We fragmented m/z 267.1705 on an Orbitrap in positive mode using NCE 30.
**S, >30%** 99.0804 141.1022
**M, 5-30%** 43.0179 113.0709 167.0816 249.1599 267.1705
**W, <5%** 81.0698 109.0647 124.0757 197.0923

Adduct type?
[M+H]+
Mass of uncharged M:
266.1630
Elemental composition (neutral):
C14H22N2O3
Identify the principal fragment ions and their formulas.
141.1022 C7H13N2O+; 99.0804 C6H11O+; 43.0179 C2H3O+
Annotated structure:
CC1CC(C)C(C(=O)N2CCC3(CNC(=O)C3)C2)O1
Name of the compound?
7-(3,5-dimethyloxolane-2-carbonyl)-2,7-diazaspiro[4.4]nonan-3-one
